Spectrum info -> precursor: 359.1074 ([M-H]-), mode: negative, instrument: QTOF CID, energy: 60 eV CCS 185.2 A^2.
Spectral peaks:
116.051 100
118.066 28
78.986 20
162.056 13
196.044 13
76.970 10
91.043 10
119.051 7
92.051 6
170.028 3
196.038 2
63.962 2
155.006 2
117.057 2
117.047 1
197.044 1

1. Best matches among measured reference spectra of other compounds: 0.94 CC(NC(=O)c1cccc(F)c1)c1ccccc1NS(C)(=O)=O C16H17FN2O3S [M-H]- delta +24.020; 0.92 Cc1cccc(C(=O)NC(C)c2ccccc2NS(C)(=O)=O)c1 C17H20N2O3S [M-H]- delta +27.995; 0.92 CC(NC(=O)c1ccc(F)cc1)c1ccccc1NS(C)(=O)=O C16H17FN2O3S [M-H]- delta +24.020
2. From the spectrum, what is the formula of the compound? C18H20N2O4S
3. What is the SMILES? CC(NC(=O)c1ccc2c(c1)COC2)c1ccccc1NS(C)(=O)=O
